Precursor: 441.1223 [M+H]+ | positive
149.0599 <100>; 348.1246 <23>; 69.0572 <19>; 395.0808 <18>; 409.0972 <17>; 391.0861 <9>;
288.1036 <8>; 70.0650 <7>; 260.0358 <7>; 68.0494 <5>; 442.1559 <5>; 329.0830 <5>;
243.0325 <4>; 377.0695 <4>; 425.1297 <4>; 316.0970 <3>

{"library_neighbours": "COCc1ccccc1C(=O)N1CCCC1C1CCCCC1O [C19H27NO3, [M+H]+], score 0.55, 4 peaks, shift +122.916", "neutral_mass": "440.1139", "formula": "C23H21ClN2O5", "fragments": "395.0808 C21H16ClN2O4+, 348.1246 C21H18NO4+, 149.0599 C9H9O2+", "groups": "ester; amide; methoxy; benzene ring; indole", "smiles": "COC(=O)c1ccc(C2c3[nH]c4ccccc4c3CC(C(=O)OC)N2C(=O)CCl)cc1", "name": "RSL3", "instrument": "Orbitrap ID-X", "collision_energy": "NCE 20"}
